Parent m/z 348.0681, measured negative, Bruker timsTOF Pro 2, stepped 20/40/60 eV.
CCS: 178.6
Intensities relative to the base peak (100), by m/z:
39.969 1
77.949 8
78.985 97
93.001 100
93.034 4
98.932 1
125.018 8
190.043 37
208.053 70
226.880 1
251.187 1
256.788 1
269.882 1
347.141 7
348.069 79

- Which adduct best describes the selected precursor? [M+HCOO]-
- Suggest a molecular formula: C13H18ClNO3S
- What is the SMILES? CC(Cc1ccc(Cl)cc1)NC1CS(=O)(=O)CC1O
